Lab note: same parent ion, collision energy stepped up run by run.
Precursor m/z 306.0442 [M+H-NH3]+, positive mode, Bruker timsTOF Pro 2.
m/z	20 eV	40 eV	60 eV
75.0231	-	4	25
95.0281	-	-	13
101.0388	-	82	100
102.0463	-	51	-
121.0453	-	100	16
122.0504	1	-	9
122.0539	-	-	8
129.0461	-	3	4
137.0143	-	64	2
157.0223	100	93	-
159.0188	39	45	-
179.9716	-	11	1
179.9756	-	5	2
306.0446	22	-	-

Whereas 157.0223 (C8H7ClF+) is the most intense fragment under gentle conditions, 101.0388 (C8H5+) prevails under harsh ones.
{"formula": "C14H12ClFN4O2", "smiles": "n1ccnc(C(=O)NCCc2ccc(F)cc2Cl)c1C(N)=O", "name": "N2-[2-(2-chloro-4-fluorophenyl)ethyl]pyrazine-2,3-dicarboxamide"}
